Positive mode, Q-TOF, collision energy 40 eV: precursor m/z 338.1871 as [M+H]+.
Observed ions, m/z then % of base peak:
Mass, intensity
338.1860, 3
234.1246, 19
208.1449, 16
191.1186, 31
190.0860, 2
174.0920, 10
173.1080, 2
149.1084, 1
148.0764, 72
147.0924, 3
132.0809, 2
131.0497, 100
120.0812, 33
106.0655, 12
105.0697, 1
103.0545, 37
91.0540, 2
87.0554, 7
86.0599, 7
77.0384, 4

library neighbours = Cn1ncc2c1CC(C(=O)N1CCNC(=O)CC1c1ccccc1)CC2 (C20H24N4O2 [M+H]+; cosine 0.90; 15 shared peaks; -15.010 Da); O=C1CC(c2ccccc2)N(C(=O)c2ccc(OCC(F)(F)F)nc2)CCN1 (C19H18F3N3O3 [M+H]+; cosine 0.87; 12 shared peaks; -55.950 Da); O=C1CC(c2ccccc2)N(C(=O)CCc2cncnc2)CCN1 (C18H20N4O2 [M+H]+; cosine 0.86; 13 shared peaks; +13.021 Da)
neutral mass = 337.1790
formula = C20H23N3O2
smiles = Cc1cncc(CCC(=O)N2CCNC(=O)CC2c2ccccc2)c1
name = 1-[3-(5-methylpyridin-3-yl)propanoyl]-7-phenyl-1,4-diazepan-5-one
